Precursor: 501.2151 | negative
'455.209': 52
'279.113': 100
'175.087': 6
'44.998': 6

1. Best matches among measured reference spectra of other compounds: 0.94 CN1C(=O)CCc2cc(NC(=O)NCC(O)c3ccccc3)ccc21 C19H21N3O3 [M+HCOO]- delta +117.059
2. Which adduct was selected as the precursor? [M+HCOO]-
3. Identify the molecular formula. C27H28N4O3
4. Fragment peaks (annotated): 455.209 C27H27N4O3-; 279.113 C17H15N2O2-; 175.087 C10H11N2O-
5. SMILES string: Cc1ccc(CNC(=O)c2cccc(CNC(=O)Nc3ccc4c(c3)CCC(=O)N4C)c2)cc1
6. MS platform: Orbitrap ID-X
7. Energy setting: 20% (normalized)
